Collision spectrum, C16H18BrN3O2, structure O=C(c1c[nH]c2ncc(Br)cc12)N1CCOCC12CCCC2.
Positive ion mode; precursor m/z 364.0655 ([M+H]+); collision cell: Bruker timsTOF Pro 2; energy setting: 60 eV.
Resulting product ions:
91.0426 = 0.09 <C6H5N+>; 117.0460 = 0.06 <C7H5N2+>; 118.0535 = 1.00 <C7H6N2+>; 119.0496 = 0.06 <C8H7O+>; 145.0406 = 0.12 <C8H5N2O+>; 184.1027 = 0.07; 185.0574 = 0.07; 194.9556 = 0.16 <C7H4BrN2+>; 194.9622 = 0.06; 195.9628 = 0.78 <C7H5BrN2+>; 196.9712 = 0.73 <C7H6BrN2+>; 208.9718 = 0.10; 222.9501 = 0.25 <C8H4BrN2O+>; 223.9813 = 0.06 <C8H7BrN3+>; 224.9675 = 0.13 <C8H6BrN2O+>; 281.9885 = 0.11 <C10H9BrN3O2+>
CCS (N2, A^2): 184.5
